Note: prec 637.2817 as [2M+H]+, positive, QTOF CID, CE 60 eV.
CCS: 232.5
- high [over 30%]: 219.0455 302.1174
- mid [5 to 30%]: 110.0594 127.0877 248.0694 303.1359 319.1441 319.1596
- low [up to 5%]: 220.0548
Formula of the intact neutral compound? C17H19FN2O3. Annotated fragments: 219.0455 C12H8FO3+, 127.0877 C6H11N2O+, 110.0594 C6H8NO+. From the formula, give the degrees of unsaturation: 9. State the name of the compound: 1-{5-[(4-fluorophenoxy)methyl]furan-2-carbonyl}piperidin-3-amine. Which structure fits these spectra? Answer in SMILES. NC1CCCN(C(=O)c2ccc(COc3ccc(F)cc3)o2)C1.
